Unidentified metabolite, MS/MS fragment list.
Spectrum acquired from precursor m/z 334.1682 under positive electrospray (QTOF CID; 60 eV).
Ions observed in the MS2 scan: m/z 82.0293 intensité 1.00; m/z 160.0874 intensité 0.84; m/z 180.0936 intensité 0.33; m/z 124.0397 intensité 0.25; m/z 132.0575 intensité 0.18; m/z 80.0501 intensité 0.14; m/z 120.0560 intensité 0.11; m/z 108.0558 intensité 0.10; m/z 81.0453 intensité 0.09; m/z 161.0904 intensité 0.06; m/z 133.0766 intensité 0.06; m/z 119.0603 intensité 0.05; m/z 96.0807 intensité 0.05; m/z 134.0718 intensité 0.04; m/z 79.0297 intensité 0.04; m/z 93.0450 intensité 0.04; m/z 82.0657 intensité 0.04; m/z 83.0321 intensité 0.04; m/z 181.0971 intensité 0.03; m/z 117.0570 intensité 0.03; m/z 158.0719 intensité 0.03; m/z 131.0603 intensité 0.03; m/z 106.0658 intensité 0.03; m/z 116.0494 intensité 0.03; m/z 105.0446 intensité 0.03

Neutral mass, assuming [M+H]+: 334.1682 - 1.0073 = 333.1609 Da.
formula_candidates=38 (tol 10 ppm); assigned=C16H20FN5O2; error=+2.5 ppm; rdbe=9
Identify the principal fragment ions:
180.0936 C9H11FN3+, loss of C7H10N2O2
160.0874 C9H10N3+, loss of C7H11FN2O2
124.0397 C6H6NO2+, loss of C10H15FN4
120.0560 C6H6N3+, loss of C10H15FN2O2
108.0558 C5H6N3+, loss of C11H15FN2O2
Parts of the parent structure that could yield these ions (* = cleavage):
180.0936 *CC1CC(F)CN1c1cccnn1
160.0874 *CC1CC(*)CN1c1cccnn1
124.0397 *C(=O)c1c(C)noc1C
108.0558 *CN(*)c1cccnn1
We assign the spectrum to N-{[(2S,4S)-4-fluoro-1-(pyridazin-3-yl)pyrrolidin-2-yl]methyl}-N,3,5-trimethyl-1,2-oxazole-4-carboxamide, formula C16H20FN5O2, SMILES Cc1noc(C)c1C(=O)N(C)CC1CC(F)CN1c1cccnn1.
